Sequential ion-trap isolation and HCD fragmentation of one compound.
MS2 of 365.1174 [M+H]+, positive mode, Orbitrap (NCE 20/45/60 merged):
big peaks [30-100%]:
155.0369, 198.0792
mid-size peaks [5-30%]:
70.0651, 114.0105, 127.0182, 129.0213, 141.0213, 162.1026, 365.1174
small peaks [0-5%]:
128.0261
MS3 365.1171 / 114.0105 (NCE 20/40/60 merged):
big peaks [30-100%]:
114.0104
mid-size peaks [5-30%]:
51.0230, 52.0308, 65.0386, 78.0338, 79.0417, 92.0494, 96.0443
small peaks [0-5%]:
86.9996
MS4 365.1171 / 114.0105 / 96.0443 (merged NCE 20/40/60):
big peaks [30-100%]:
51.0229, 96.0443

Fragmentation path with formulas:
C17H19ClFN4O2+, minus C12H14FN3O2 gives C5H5ClN+
{"formula": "C17H18ClFN4O2", "smiles": "COc1ccc(NC(=O)N2CCN(c3ccncc3Cl)CC2)cc1F"}
